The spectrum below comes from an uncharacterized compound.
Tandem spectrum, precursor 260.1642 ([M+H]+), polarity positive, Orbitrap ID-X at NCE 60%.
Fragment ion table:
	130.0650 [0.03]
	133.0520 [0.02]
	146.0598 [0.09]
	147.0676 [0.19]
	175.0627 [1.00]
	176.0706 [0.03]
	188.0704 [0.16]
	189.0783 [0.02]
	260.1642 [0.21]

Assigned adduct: [M+H]+. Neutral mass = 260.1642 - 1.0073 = 259.1569 Da.
We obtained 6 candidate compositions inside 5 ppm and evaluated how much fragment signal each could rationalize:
C6H19F2N7O2 +0.4 ppm, 10%
C16H21NO2 -1.2 ppm, 100%
C9H18FN7O +4.8 ppm, 14%
The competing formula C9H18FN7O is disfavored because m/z 175.0627, explained by C16H21NO2 as C10H9NO2+, is not a subformula ion of it.
Final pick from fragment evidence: C16H21NO2, at -1.2 ppm, RDBE 7.
Fragment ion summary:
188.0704 C11H10NO2+, loss of C5H12
175.0627 C10H9NO2+, loss of C6H13
147.0676 C9H9NO+, loss of C7H13O
146.0598 C9H8NO+, loss of C7H14O
Assigned: 2-HEPTYL-3-HYDROXY-4-QUINOLONE / C16H21NO2 / CCCCCCCc1[nH]c2ccccc2c(=O)c1O
What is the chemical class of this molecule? Organoheterocyclic compounds > Quinolines and derivatives
